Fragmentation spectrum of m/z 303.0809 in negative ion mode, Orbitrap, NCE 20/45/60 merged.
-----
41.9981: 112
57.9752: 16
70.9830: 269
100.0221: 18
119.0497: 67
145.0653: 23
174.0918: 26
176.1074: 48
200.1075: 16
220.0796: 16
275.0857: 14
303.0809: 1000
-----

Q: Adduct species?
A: [M-H]-
Q: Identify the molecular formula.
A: C15H16N2O3S
Q: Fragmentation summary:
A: 119.0497 C8H7O-; 70.9830 C2HNS-; 41.9981 CNO-
Q: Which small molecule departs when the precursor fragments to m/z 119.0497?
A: C7H8N2O2S
Q: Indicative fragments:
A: 41.9981 = cyanate
Q: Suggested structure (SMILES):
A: O=C(c1csc(=O)[nH]1)N1CCC(c2ccc(O)cc2)CC1
